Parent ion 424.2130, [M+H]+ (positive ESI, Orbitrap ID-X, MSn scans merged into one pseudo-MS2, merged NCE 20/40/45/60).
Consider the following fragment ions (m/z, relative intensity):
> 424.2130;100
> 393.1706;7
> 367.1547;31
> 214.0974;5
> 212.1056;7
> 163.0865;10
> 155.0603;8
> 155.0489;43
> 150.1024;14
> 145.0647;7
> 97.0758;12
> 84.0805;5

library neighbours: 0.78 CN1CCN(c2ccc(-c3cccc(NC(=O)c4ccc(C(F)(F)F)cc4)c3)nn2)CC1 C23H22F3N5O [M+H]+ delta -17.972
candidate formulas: C26H25N5O (-0.4 ppm), C20H32F3NO3S (+0.5 ppm), C18H29N7O3S (+1.1 ppm), C17H34ClN5O3S (-3.2 ppm), C17H31ClF5N3O (-4.4 ppm); 47 CHNOPSFCl formulas within 5 ppm
formula: C26H25N5O
fragments: 393.1706 C25H21N4O+, 367.1547 C23H19N4O+, 212.1056 C12H12N4+, 155.0603 C10H7N2+, 155.0489 C11H7O+, 150.1024 C8H12N3+, 97.0758 C5H9N2+, 84.0805 C5H10N+
smiles: CN1CCN(c2ccc(-c3ccc(NC(=O)c4cccc5ccccc45)cc3)nn2)CC1
